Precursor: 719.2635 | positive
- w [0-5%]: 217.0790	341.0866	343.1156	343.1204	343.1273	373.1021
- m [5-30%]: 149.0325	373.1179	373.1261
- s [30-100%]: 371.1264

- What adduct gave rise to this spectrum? [2M+Na]+
- Which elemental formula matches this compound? C15H20N6O2S
- What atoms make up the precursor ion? C30H40N12NaO4S2+
- Structure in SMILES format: C1C(c2nc(CC)cs2)CCCN1C(=O)c1cn(CC(N)=O)nn1
- Which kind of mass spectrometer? Bruker timsTOF Pro 2
- CE: stepped 20/40/60 eV
- Collision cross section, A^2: 256.5
